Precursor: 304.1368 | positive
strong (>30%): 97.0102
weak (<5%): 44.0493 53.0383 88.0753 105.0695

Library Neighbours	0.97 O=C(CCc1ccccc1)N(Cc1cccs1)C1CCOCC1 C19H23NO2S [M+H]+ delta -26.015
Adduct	[M+H]+
Formula	C17H21NO2S
Smiles	COCCN(Cc1ccsc1)C(=O)CCc1ccccc1
Instrument	Orbitrap ID-X
Collision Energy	NCE 60%
